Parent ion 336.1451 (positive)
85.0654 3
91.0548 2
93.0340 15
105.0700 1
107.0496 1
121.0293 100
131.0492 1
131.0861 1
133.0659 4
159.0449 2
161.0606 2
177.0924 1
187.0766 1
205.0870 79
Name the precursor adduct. [M+H]+
Formulas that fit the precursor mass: C17H21NO6 (+2.8 ppm), C15H18FN5O3 (-4.6 ppm), C12H22ClN5O4 (+5.3 ppm), C10H22ClN9S (-8.7 ppm); 45 CHNOPSFCl formulas within 10 ppm
Identify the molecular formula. C17H21NO6
Identify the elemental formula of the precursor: C17H22NO6+
What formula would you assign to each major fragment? 205.0870 C12H13O3+, 133.0659 C9H9O+, 121.0293 C7H5O2+, 93.0340 C6H5O+, 85.0654 C5H9O+
Q: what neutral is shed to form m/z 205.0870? C5H9NO3
Suggested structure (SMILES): O=C(O)C1CN(C(=O)c2cccc(OCC3CCCO3)c2)CCO1
Title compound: 4-{3-[(oxolan-2-yl)methoxy]benzoyl}morpholine-2-carboxylic acid
Instrument: Bruker timsTOF Pro 2
Energy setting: 40 eV
Collision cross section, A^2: 172.6
